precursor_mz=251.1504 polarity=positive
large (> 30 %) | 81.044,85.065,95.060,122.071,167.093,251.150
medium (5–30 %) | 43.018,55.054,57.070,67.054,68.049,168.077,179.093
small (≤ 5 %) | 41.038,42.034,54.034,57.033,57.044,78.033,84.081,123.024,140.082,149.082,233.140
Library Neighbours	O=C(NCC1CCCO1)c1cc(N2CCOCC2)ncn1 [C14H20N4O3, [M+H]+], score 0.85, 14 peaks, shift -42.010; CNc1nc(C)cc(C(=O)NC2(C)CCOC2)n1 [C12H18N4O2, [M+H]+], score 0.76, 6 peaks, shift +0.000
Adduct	[M+H]+
Candidate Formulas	C12H18N4O2 (+0.6 ppm), C12H26OS2 (+2.5 ppm), C9H19FN4O3 (-4.0 ppm), C7H19ClN8 (+4.0 ppm)
Formula	C12H18N4O2
Precursor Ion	C12H19N4O2+
Smiles	CNc1nc(C)cc(C(=O)NCC2CCCO2)n1
Instrument	Orbitrap ID-X
Collision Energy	merged NCE 20/30/60
